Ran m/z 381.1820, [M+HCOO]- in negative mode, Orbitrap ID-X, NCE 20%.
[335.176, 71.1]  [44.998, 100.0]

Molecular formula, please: C21H24N2O2. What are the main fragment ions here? 335.176 C21H23N2O2-. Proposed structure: Cc1cccc(CC(=O)Nc2ccc(C)c(N3CCCCC3=O)c2)c1.
